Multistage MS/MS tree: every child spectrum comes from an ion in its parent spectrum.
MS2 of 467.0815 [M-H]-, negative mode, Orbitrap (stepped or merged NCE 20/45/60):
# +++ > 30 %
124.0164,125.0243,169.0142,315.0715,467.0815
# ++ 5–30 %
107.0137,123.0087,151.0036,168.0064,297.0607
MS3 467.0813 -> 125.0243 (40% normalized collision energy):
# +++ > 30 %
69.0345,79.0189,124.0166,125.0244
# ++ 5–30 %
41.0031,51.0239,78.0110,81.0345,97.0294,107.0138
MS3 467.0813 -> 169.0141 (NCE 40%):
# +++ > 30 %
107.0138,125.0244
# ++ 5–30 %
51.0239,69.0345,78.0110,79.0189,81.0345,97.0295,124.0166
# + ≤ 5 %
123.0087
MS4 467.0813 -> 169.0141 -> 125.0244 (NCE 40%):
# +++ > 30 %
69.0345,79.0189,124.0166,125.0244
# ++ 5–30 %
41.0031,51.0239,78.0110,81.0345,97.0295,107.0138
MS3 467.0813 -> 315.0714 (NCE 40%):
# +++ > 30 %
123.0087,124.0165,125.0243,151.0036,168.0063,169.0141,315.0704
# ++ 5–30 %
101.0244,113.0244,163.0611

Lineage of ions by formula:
C20H19O13- -(C14H14O10)-> C6H5O3-
C20H19O13- -(C13H14O8)-> C7H5O5- -(CO2)-> C6H5O3-
C20H19O13- -(C7H4O4)-> C13H15O9-
Q: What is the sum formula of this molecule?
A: C20H20O13
Q: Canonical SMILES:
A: O=C(OCC1OCC(OC(=O)c2cc(O)c(O)c(O)c2)C(O)C1O)c1cc(O)c(O)c(O)c1
Q: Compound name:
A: Ginnalin a
